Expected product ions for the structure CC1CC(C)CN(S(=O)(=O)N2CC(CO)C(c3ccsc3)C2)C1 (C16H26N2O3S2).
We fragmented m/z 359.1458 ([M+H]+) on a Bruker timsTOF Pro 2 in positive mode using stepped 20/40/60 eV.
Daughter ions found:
STRONG, 30-100% | 359.1462
MEDIUM, 5-30% | 97.0112	98.0971	112.1128	123.0268	137.0425	149.0402	182.0640	205.1013	341.1360
WEAK, 0-5% | 166.0693	176.0748
Collision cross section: 182.0
